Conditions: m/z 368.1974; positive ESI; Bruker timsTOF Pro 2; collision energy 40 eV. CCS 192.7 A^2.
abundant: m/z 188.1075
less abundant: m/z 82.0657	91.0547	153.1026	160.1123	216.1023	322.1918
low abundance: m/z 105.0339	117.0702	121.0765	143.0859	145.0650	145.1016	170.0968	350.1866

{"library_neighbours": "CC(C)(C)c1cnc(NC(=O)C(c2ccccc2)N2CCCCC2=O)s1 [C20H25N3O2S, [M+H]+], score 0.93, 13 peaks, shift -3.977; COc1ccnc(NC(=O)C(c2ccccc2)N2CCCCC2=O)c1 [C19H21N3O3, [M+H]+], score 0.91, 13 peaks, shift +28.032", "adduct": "[M+H]+", "neutral_mass": "367.1896", "candidate_formulas": "C21H25N3O3 (+1.4 ppm), C18H26FN3O4 (-1.7 ppm), C13H26FN5O6 (+9.3 ppm), C26H25NO (-9.5 ppm); 48 CHNOPSFCl formulas within 10 ppm", "formula": "C21H25N3O3", "smiles": "COCCc1ccnc(NC(=O)C(c2ccccc2)N2CCCCC2=O)c1"}
